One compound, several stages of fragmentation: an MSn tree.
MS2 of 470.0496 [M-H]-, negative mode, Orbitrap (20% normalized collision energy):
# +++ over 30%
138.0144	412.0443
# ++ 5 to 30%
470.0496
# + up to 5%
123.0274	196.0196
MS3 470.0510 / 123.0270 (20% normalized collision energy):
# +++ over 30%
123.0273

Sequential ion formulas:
C21H16F4NO3S2-, minus C14H9F4NO3S gives C7H7S-
State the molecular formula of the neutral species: C21H17F4NO3S2
Q: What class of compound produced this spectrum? Benzenoids > Benzene and substituted derivatives > Phenoxyacetic acid derivatives
Proposed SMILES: Cc1cc(SCc2sc(-c3ccc(C(F)(F)F)c(F)c3)nc2C)ccc1OCC(=O)O
